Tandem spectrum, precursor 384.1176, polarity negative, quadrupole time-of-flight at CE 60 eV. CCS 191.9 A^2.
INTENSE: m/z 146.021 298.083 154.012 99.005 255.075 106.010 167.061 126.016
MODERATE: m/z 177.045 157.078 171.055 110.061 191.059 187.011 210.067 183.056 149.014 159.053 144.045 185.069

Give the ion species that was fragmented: [M-H]-. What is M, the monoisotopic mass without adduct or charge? 385.1249. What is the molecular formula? C17H18F3N3O4. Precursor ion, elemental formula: C17H17F3N3O4-. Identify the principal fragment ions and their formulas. 255.075 C12H10F3N2O-, 210.067 C12H8N3O-, 191.059 C10H9NO3-, 183.056 C11H7N2O-, 167.061 C11H7N2-, 126.016 C6H2F2N-, 110.061 C6H8NO-, 106.010 C6HFN-. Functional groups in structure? carboxylic acid; amide; lactam; pyridine; piperidine; trifluoromethyl. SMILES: O=C(O)C1CC(=O)N(C2CCN(C(=O)c3ncccc3C(F)(F)F)CC2)C1. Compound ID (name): 5-oxo-1-{1-[3-(trifluoromethyl)pyridine-2-carbonyl]piperidin-4-yl}pyrrolidine-3-carboxylic acid.
